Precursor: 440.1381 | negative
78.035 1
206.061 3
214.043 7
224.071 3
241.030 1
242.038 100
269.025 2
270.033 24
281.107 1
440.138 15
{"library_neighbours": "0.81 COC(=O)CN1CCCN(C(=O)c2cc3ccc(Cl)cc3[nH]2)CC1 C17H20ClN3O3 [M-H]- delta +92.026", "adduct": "[M-H]-", "candidate_formulas": "C23H24ClN3O4 (-0.4 ppm), C17H25F2NO10 (+1.6 ppm), C13H25Cl2F4N7O (+4.5 ppm), C15H29FN5O3PS2 (+4.6 ppm); 106 CHNOPSFCl formulas within 5 ppm", "formula": "C23H24ClN3O4", "fragments": "270.033 C15H9ClNO2-; 242.038 C14H9ClNO-; 214.043 C13H9ClN-", "groups": "lactam; ketone; tertiary amine; benzene ring; pyridine; morpholine; aryl chloride", "smiles": "C1CN(CCCN2C(=O)C(=O)C(=C(O)c3ccc(Cl)cc3)C2c2cccnc2)CCO1", "instrument": "Orbitrap ID-X, MSn scans merged into one pseudo-MS2", "collision_energy": "stepped or merged NCE 20/40/45/60"}
